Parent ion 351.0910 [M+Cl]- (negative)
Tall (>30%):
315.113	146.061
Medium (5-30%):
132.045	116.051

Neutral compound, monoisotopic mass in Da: 316.1212. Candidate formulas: C20H16N2O2 (+1.3 ppm), C15H19F3N2S (-1.6 ppm), C15H17ClN6 (+4.0 ppm), C11H22ClFN2O5 (+4.7 ppm); 28 CHNOPSFCl formulas within 5 ppm. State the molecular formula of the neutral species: C20H16N2O2. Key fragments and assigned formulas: 315.113 C20H15N2O2-; 146.061 C9H8NO-; 132.045 C8H6NO-. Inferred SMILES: N(C(=O)Cc1noc2ccc(C)cc12)c1ccc2ccccc2c1. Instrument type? Orbitrap ID-X, MSn scans merged into one pseudo-MS2. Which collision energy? stepped or merged NCE 15/20/40/60.
